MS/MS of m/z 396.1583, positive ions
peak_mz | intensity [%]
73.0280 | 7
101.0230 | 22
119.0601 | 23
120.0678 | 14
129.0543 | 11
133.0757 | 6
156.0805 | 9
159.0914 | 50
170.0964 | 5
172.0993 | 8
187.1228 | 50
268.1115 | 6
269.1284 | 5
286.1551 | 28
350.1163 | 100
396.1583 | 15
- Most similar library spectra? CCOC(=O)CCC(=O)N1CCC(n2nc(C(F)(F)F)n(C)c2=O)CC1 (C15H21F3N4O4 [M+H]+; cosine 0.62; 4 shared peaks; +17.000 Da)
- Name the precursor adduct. [M+H]+
- Candidate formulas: C16H27FNO7P (+0.3 ppm), C16H27F2N3O2S2 (-0.6 ppm), C18H25N3O5S (-1.2 ppm), C18H22FN3O6 (+4.5 ppm), C15H27Cl2N5O3 (+4.9 ppm); 59 CHNOPSFCl formulas within 5 ppm
- Top-ranked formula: C18H25N3O5S
- Which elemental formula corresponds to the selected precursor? C18H26N3O5S+
- Annotate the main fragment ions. 350.1163 C16H20N3O4S+, 286.1551 C16H20N3O2+, 187.1228 C12H15N2+, 159.0914 C10H11N2+, 129.0543 C6H9O3+, 120.0678 C7H8N2+, 119.0601 C7H7N2+, 101.0230 C4H5O3+
- Any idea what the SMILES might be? O=C(CCC(=O)N1CCC(N2c3ccccc3N(C)S2(=O)=O)CC1)OCC
- Instrument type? Orbitrap ID-X
- Collision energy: stepped or merged NCE 20/30/60
